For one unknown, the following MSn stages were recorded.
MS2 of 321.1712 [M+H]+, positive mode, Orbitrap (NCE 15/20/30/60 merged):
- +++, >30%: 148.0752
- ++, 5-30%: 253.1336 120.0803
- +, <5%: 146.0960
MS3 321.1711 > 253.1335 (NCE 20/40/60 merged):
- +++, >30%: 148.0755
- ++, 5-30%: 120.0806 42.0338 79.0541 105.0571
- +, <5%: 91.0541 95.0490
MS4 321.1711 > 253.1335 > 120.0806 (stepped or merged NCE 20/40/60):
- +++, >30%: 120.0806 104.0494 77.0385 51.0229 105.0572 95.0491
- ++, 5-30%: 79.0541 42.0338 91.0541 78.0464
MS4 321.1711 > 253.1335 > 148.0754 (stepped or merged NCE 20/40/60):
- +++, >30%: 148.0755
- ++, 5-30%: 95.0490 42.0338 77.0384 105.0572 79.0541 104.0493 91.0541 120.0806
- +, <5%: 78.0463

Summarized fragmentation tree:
C19H21N4O+ -(C3H4N2)-> C16H17N2O+ -(C8H7NO)-> C8H10N+
C19H21N4O+ -(C3H4N2)-> C16H17N2O+ -(C7H7N)-> C9H10NO+
Formula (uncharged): C19H20N4O
Name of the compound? 4-(dimethylamino)-N-[4-(1H-imidazol-1-ylmethyl)phenyl]benzamide
Predicted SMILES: CN(C)c1ccc(C(=O)Nc2ccc(Cn3ccnc3)cc2)cc1
